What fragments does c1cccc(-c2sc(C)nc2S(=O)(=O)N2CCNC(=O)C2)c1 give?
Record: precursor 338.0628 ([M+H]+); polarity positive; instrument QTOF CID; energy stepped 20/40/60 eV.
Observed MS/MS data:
100.064 [57]
152.983 [46]
179.994 [30]
180.978 [62]
194.010 [56]
222.005 [100]
240.015 [30]
338.064 [20]
